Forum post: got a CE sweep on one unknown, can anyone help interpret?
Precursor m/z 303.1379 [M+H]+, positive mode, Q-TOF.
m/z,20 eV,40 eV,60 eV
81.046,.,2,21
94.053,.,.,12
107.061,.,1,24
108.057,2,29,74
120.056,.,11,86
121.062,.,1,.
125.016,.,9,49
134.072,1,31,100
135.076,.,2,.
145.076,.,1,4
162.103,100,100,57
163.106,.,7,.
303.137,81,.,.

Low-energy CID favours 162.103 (C9H12N3+), whereas high-energy CID favours 134.072 (C7H8N3+).
{"formula": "C16H19ClN4", "smiles": "C(NC1CCCN(c2cccnn2)C1)c1ccccc1Cl"}
